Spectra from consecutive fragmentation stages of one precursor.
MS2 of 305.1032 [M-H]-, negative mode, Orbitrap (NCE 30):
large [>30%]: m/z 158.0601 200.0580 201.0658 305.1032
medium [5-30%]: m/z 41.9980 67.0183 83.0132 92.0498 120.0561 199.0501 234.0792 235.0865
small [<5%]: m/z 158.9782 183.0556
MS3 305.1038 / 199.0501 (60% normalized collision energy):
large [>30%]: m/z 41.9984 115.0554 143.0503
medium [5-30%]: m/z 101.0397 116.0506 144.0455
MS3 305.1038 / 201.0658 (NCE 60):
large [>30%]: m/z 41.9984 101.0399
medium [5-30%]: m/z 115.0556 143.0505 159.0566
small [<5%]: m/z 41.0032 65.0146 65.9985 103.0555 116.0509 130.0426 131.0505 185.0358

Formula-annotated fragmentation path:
C17H13N4O2-, minus C6H6N2 gives C11H7N2O2-
C17H13N4O2-, minus C6H4N2 gives C11H9N2O2-
{"formula": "C17H14N4O2", "smiles": "Cc1onc(-c2ccccc2)c1C(=O)NN=Cc1ccncc1"}
